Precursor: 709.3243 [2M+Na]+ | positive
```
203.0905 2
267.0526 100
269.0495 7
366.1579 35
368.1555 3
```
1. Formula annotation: C14H25N5O3S
2. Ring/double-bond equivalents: 5
3. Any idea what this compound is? N-[2-(methoxymethyl)-5H,6H,7H,8H-[1,2,4]triazolo[1,5-a]pyridin-8-yl]azepane-1-sulfonamide
4. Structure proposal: COCc1nc2n(n1)CCCC2NS(=O)(=O)N1CCCCCC1
5. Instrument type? Bruker timsTOF Pro 2
6. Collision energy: 60 eV
7. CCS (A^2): 246.3
